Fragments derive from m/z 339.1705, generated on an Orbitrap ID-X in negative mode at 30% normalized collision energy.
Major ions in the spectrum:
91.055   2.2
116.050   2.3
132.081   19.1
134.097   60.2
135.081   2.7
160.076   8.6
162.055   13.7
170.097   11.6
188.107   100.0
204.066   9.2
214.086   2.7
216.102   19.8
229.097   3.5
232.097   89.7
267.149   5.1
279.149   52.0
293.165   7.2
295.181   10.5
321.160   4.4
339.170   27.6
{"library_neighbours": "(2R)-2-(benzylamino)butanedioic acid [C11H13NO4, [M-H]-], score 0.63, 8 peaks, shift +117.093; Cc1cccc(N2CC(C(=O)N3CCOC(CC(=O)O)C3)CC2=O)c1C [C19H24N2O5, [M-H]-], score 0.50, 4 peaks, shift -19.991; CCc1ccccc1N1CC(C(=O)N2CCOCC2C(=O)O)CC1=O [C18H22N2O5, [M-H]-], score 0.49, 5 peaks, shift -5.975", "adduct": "[M-H]-", "formula": "C20H24N2O3", "fragments": "279.149 C18H19N2O-; 232.097 C13H14NO3-; 216.102 C13H14NO2-; 188.107 C12H14NO-; 134.097 C9H12N-", "groups": "carboxylic acid, amide, secondary amine, benzene ring", "smiles": "CCc1cccc(C)c1NC(=O)CC(NCc1ccccc1)C(=O)O"}
